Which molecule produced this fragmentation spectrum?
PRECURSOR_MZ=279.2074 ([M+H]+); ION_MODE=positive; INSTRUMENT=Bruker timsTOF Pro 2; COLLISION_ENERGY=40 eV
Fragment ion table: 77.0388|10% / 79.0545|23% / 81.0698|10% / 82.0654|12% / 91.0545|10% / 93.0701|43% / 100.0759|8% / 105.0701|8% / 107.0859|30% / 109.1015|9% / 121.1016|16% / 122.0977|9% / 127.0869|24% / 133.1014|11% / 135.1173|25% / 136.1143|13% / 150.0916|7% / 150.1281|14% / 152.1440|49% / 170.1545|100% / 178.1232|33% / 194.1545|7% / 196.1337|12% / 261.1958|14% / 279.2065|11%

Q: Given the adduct [M+H]+, what is the neutral mass? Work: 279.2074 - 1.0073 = 278.2001 Da.
Considering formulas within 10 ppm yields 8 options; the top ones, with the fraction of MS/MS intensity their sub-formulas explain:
C13H27FN2O3 -1.6 ppm, 24%
C16H26N2O2 +2.5 ppm, 93%
C9H23FN8O +8.0 ppm, 35%
C13H30N2O2S -9.6 ppm, 22%
A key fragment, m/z 152.1440, matches C10H18N+ derived from C16H26N2O2 and has no counterpart in C9H23FN8O.
Fragment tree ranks C16H26N2O2 first (+2.5 ppm, RDBE 5).
Annotated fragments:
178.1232 C11H16NO+, loss of C5H11NO
170.1545 C10H20NO+, loss of C6H7NO
152.1440 C10H18N+, loss of C6H9NO2
135.1173 C10H15+, loss of C6H12N2O2
127.0869 C6H11N2O+, loss of C10H16O
107.0859 C8H11+, loss of C8H16N2O2
93.0701 C7H9+, loss of C9H18N2O2
Structural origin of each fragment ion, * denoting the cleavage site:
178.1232 *C(=O)N1CCC2(CCC(*)CC2)CC1
170.1545 *N1CCC2(CCC(O)CC2)CC1
152.1440 *C1CCC2(CC1)CCN(*)CC2
127.0869 *N(*)C(=O)CC(C)(C)C#N
Verdict: CC(C)(C#N)CC(=O)N1CCC2(CCC(O)CC2)CC1 (formula C16H26N2O2).
